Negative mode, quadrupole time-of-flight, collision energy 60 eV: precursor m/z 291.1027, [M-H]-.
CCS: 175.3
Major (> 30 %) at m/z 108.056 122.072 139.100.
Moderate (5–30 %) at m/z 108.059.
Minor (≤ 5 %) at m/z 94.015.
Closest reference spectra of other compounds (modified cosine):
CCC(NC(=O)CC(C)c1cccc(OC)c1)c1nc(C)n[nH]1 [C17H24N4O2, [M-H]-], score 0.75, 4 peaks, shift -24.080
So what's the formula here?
C14H17ClN4O
SMILES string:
Clc1cccc(CC(=O)NC(CC)c2nc(C)n[nH]2)c1
Name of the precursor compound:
2-(3-chlorophenyl)-N-[1-(3-methyl-1H-1,2,4-triazol-5-yl)propyl]acetamide
